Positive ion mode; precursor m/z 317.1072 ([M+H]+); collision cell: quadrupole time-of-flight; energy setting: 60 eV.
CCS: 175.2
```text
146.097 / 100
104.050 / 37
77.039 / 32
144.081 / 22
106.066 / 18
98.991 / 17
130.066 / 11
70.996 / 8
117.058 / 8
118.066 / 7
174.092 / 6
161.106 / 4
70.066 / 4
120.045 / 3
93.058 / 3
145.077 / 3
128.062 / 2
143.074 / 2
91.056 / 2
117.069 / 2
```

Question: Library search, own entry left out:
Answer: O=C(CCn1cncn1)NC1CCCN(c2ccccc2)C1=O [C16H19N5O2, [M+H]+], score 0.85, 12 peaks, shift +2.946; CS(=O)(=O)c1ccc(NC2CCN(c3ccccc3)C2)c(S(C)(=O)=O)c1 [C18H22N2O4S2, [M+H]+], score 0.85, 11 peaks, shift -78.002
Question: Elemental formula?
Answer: C15H16N4O2S
Question: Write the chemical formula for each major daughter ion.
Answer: 146.097 C10H12N+; 144.081 C10H10N+; 106.066 C7H8N+; 104.050 C7H6N+; 77.039 C6H5+
Question: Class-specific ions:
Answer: 77.039 = phenyl
Question: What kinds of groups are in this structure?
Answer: amide, lactam, benzene ring
Question: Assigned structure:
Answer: Cc1nnsc1C(=O)NC1CCCN(c2ccccc2)C1=O
Question: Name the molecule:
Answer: 4-methyl-N-(2-oxo-1-phenylpiperidin-3-yl)-1,2,3-thiadiazole-5-carboxamide
